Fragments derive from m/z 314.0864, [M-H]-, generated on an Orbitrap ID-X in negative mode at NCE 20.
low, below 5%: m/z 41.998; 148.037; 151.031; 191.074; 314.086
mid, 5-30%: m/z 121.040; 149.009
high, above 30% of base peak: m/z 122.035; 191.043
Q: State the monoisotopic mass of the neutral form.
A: 315.0943
Q: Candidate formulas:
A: C15H11F2N5O (+1.6 ppm), C12H12F3N5O2 (-2.0 ppm), C17H17NO3S (+2.4 ppm), C8H18ClN5O6 (-2.8 ppm), C13H16F2N3O2P (-3.6 ppm); 20 CHNOPSFCl formulas within 5 ppm
Q: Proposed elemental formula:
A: C12H12F3N5O2
Q: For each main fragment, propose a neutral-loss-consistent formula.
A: 122.035 C5H4N3O-; 121.040 C6H5N2O-
Q: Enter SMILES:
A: Cc1cc(NC(=O)C(C)n2nc(C(F)(F)F)ccc2=O)n[nH]1
